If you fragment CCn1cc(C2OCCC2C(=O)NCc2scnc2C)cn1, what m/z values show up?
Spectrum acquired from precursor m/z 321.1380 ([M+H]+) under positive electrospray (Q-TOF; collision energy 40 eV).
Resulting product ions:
85.011 | 9
100.022 | 3
109.076 | 4
112.022 | 100
114.018 | 6
121.076 | 4
149.108 | 6
155.028 | 55
167.118 | 9
